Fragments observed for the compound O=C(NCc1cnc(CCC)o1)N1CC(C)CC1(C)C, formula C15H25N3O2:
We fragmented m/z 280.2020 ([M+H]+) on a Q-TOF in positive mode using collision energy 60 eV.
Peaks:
71.0614=9.8 <C3H7N2+>
79.0295=6.2 <C4H3N2+>
79.0552=4.7 <C6H7+>
81.0707=6.3 <C6H9+>
82.0293=3.7 <C4H4NO+>
83.0500=3.1 <C5H7O+>
83.0738=3.2 <C5H9N+>
83.0862=2.9 <C6H11+>
95.0366=3.8 <C5H5NO+>
96.0449=37.6 <C5H6NO+>
97.0409=20.8 <C4H5N2O+>
98.0616=9.1 <C5H8NO+>
98.0971=100.0 <C6H12N+>
125.0840=23.0 <C7H11NO+>
138.0433=23.4 <C6H6N2O2+>
167.0819=40.1 <C8H11N2O2+>
